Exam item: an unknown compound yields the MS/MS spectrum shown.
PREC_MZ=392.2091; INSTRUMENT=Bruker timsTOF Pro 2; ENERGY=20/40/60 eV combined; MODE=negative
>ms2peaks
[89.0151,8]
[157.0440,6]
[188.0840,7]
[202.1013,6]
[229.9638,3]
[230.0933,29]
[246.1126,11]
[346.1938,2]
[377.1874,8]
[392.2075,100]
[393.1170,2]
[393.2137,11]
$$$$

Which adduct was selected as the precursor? [M-H]-
Monoisotopic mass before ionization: 393.2165
Write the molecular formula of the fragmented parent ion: C22H26N5O2-
Propose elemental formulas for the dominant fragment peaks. 377.1874 C21H23N5O2-; 246.1126 C12H14N4O2-; 230.0933 C12H12N3O2-; 188.0840 C10H10N3O-
Fragment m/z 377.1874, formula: C21H23N5O2-
Parent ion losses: CH3 (a methyl radical) to 377.1874
Provide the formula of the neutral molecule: C22H27N5O2
DBE: 12
Key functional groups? amide, aniline nitrogen, benzene ring, pyridine, pyrrolidine, pyrazole
Annotation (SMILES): Cc1nc2c(c(C)c1CCC(=O)N1CCC(Nc3ccccc3)C1)c(=O)[nH]n2C
